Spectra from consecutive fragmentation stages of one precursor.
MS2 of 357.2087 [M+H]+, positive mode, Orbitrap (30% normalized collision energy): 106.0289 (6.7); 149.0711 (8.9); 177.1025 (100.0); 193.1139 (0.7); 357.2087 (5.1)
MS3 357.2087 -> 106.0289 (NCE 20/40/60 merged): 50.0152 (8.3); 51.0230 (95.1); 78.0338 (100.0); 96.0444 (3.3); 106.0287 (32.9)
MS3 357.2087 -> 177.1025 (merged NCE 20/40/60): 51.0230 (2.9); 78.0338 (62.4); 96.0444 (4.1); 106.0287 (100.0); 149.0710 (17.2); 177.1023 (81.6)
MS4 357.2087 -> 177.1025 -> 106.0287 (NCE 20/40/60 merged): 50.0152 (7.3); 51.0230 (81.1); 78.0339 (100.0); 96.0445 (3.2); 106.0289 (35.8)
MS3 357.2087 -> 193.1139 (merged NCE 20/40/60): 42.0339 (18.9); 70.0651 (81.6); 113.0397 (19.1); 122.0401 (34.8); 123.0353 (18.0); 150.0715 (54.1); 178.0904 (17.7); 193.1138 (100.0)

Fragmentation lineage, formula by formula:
C20H26FN4O+ -(C14H22FN3)-> C6H4NO+
C20H26FN4O+ -(C10H13FN2)-> C10H13N2O+ -(C4H9N)-> C6H4NO+
C20H26FN4O+ -(C9H12N2O)-> C11H14FN2+
Question: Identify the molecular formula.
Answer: C20H25FN4O
Question: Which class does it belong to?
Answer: Diazinanes / Piperazines
Question: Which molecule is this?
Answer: Niaprazine
Question: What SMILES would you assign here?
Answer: CC(CCN1CCN(c2ccc(F)cc2)CC1)NC(=O)c1cccnc1
